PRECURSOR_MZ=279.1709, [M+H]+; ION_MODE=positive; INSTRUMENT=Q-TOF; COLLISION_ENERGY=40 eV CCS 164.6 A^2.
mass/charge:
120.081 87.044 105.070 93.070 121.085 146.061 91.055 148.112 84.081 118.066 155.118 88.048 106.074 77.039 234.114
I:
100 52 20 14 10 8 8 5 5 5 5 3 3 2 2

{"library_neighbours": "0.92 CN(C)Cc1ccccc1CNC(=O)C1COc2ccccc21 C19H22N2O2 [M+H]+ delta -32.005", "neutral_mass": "278.1630", "formula": "C15H22N2O3", "groups": "amide; tertiary amine; benzene ring", "smiles": "CN(C)Cc1ccccc1CNC(=O)C1COCCO1"}
